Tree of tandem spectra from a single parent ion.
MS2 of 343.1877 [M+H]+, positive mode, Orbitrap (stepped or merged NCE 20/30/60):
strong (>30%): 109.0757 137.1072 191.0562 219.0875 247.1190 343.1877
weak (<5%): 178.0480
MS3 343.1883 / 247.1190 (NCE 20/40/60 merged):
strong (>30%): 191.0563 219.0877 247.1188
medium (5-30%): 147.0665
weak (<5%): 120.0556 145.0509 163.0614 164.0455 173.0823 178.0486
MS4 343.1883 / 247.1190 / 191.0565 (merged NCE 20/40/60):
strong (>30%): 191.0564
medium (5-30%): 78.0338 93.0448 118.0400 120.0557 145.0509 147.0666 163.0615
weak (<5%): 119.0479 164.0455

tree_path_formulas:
C17H23N6O2+, minus C5H8N2 gives C12H15N4O2+, minus C4H8 gives C8H7N4O2+
FORMULA	C17H22N6O2
SMILES	CCn1c(NCCCn2nc(C)cc2C)nc2cc(C(=O)O)cnc21
